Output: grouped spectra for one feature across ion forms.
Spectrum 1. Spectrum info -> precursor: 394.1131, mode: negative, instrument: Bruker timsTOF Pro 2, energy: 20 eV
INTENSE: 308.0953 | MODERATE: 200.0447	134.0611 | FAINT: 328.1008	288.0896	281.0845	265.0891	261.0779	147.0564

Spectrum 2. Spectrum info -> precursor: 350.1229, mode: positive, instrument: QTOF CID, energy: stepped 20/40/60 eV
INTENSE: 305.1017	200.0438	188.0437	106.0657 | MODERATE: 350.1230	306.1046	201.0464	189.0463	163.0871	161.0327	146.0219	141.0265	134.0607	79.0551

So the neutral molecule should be 349.1149 from 394.1131 as [M+HCOO]-, 349.1156 from 350.1229 as [M+H]+.
1. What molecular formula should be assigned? C16H14F3N5O
2. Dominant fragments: from the [M+HCOO]- precursor, 308.0953 C16H11FN5O-; 200.0447 C8H5F3N3-; 147.0564 C8H7N2O-; 134.0611 C8H8NO-
3. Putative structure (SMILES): NC(=O)C(NCc1nnc2ccc(C(F)(F)F)cn12)c1ccccc1
